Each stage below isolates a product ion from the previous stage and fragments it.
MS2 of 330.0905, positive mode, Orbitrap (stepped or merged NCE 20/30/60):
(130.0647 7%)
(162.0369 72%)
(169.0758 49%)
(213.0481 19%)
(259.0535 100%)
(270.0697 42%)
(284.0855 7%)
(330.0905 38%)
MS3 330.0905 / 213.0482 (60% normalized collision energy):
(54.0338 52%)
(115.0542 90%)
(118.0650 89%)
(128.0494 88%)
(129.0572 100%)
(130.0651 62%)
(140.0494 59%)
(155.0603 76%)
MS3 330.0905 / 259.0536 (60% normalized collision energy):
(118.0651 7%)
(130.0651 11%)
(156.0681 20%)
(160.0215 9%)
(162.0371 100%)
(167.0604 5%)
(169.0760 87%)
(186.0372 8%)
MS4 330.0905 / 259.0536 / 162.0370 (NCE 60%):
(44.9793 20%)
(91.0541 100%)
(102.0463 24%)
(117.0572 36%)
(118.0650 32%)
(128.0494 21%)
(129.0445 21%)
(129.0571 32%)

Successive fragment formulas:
C16H16N3O3S+, minus C4H7NO3 gives C12H9N2S+
{"adduct": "[M+H]+", "formula": "C16H15N3O3S", "smiles": "C(=O)(CNC(=O)c1csc(-c2cc3ccccc3n2C)n1)OC"}
